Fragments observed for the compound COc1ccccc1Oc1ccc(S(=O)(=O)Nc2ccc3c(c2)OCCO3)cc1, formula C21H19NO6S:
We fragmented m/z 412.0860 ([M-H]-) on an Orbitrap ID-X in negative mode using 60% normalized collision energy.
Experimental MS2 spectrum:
STRONG (> 30 %): 118.0292 [C7H4NO-], 181.9907, 290.0383
